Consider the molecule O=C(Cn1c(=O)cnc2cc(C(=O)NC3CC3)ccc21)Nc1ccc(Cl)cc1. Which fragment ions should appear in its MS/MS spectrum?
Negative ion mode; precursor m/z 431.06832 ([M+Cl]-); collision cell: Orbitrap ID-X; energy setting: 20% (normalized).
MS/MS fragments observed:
large (> 30 %): [395.08929, 268.07086]
medium (5–30 %): [242.09172, 199.04961]
